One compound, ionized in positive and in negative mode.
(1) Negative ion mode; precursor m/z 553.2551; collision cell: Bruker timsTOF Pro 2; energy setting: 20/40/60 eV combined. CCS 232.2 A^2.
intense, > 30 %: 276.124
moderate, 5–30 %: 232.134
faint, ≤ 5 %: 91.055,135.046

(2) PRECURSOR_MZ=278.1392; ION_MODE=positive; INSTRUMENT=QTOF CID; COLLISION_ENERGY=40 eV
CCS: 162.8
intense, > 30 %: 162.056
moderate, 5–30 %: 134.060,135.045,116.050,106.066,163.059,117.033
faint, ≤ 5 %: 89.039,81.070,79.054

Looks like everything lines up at 277.1312 from 553.2551 as [2M-H]-, 277.1319 from 278.1392 as [M+H]+ neutral.
Question: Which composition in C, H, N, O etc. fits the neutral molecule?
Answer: C15H19NO4
Question: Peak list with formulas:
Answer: from the [2M-H]- precursor, 276.124 C15H18NO4-, 232.134 C14H18NO2-, 91.055 C7H7-
Question: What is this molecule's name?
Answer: 3-{[(4-methyloxan-4-yl)carbamoyl]methyl}benzoic acid
Question: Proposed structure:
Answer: CC1(NC(=O)Cc2cccc(C(=O)O)c2)CCOCC1
